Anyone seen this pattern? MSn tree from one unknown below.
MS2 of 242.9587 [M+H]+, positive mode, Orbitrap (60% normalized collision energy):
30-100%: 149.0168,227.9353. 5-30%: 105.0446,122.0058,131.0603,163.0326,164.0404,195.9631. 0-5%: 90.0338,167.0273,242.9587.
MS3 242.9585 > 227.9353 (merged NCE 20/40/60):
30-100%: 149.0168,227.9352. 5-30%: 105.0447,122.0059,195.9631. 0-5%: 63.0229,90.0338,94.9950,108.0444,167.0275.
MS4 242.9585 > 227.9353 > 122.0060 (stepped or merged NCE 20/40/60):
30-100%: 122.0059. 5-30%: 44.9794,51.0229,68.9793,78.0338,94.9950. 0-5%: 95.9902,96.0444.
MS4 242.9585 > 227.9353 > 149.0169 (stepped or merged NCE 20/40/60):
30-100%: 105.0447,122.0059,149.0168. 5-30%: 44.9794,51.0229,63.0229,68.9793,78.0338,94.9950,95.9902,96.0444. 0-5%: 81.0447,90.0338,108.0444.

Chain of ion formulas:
C8H8BrN2S+ -(CH3)-> C7H5BrN2S+ -(Br)-> C7H5N2S+
1. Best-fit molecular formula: C8H7BrN2S
2. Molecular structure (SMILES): CSc1nc2ccc(Br)cc2[nH]1
